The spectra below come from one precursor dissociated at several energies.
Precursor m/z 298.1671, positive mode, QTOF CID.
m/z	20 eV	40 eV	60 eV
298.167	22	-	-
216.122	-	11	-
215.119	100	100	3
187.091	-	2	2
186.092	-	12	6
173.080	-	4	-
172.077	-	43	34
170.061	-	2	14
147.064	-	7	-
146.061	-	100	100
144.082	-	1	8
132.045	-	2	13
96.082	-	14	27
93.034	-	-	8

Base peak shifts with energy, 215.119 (C13H15N2O+) first, then 146.061 (C9H8NO+) at the top of the ramp.
In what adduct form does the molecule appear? [M+H]+. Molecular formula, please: C16H19N5O. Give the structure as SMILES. Cn1cnnc1CN1CCCC(c2nc3ccccc3o2)C1.
